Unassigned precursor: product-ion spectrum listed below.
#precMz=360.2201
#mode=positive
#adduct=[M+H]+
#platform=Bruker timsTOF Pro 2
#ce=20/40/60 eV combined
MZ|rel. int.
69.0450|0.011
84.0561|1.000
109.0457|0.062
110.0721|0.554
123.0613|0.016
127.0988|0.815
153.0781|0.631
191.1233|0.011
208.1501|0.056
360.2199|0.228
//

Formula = C19H26FN5O
Smiles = c1cc(F)cc(C2(CNC(=O)NC(C)c3nncn3C)CCCCC2)c1
